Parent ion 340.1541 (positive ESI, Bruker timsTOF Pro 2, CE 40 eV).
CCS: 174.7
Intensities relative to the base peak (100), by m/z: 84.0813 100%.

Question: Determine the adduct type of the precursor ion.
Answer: [M+H]+
Question: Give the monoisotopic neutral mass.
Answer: 339.1462
Question: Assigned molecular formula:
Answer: C15H22ClN5O2
Question: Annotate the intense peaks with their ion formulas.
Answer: 84.0813 C5H10N+
Question: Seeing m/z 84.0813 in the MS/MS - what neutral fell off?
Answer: C10H13ClN4O2
Question: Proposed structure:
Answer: COc1ncc(Cl)c(N2CCN(C(=O)CN3CCCC3)CC2)n1
